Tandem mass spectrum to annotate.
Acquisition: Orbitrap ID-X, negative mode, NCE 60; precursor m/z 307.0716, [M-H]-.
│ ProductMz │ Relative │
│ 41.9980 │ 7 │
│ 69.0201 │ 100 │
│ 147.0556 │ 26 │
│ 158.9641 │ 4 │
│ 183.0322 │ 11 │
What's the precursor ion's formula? C12H12ClN6O2-
What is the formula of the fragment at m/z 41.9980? CNO-
Neutral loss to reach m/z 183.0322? C4H4N4O
What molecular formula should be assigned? C12H13ClN6O2
Connectivity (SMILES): CNC(=O)c1cc(NC(=O)CCn2cnnn2)ccc1Cl
